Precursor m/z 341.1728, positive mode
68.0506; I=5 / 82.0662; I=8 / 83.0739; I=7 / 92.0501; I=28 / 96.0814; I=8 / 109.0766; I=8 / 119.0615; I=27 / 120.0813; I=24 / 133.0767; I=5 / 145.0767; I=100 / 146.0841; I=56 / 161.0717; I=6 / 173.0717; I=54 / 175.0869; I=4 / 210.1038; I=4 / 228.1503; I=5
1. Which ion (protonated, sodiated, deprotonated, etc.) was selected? [M+H]+
2. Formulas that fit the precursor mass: C12H23F3N6S (-0.5 ppm), C17H20N6O2 (+2.2 ppm), C9H25ClN10S (-5.2 ppm), C15H30Cl2N2O2 (-8.6 ppm); 49 CHNOPSFCl formulas within 10 ppm
3. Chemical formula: C17H20N6O2
4. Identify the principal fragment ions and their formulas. 173.0717 C10H9N2O+, 146.0841 C9H10N2+, 145.0767 C9H9N2+
5. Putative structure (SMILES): [nH]1[nH]c(=O)nc1C1CCCCN1Cc1cc(=O)n2cc(C)ccc2n1
6. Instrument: Bruker timsTOF Pro 2
7. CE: 60 eV
8. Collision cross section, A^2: 181.0
